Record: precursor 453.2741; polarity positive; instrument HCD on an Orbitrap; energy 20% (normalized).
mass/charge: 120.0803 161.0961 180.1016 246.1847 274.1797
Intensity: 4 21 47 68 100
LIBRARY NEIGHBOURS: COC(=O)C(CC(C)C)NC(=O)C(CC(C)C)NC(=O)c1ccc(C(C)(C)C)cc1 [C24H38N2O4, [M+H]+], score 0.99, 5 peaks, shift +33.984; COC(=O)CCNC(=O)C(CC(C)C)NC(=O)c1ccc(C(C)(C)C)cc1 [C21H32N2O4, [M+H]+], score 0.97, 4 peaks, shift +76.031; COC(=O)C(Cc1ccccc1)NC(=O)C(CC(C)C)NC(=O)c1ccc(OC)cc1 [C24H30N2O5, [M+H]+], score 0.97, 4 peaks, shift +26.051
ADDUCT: [M+H]+
NEUTRAL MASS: 452.2675
FORMULA: C27H36N2O4
FRAGMENTS: 274.1797 C17H24NO2+; 246.1847 C16H24NO+; 180.1016 C10H14NO2+; 161.0961 C11H13O+; 120.0803 C8H10N+
DIAGNOSTIC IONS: 120.0803 = phenylalanine immonium
RDBE: 11
SMILES: COC(=O)C(Cc1ccccc1)NC(=O)C(CC(C)C)NC(=O)c1ccc(C(C)(C)C)cc1
